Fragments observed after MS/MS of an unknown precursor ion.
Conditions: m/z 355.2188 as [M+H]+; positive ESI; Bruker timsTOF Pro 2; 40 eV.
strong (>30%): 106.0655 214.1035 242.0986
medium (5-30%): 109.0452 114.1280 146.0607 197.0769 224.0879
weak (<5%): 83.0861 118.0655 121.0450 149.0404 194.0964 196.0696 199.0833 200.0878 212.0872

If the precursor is [M+H]+, then M = 355.2188 - 1.0073 = 354.2115 Da.
Against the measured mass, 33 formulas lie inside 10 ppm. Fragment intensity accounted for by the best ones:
C22H27FN2O +2.2 ppm, 97%
C15H35N2O3PS +2.6 ppm, 51%
C12H25F3N8O +3.3 ppm, 52%
C17H30N4O2S +7.3 ppm, 59%
C19H31FN2OS -7.3 ppm, 51%
Only C22H27FN2O explains m/z 109.0452, assigning it to C7H6F+; C17H30N4O2S does not.
Of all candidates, C22H27FN2O explains the product ions best (+2.2 ppm, RDBE 10).
Going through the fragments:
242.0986 C15H13FNO+, loss of C7H15N
224.0879 C15H11FN+, loss of C7H17NO
214.1035 C14H13FN+, loss of C8H15NO
146.0607 C9H8NO+, loss of C13H20FN
114.1280 C7H16N+, loss of C15H12FNO
109.0452 C7H6F+, loss of C15H22N2O; fluorobenzyl
106.0655 C7H8N+, loss of C15H20FNO
Substructures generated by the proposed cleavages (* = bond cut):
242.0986 *Cc1ccccc1NC(=O)Cc1ccc(F)cc1
146.0607 *CC(=O)Nc1ccccc1C*
114.1280 *N(C)C1CCCCC1
109.0452 *Cc1ccc(F)cc1
Thus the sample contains N-(2-{[cyclohexyl(methyl)amino]methyl}phenyl)-2-(4-fluorophenyl)acetamide (C22H27FN2O), drawn as CN(Cc1ccccc1NC(=O)Cc1ccc(F)cc1)C1CCCCC1.
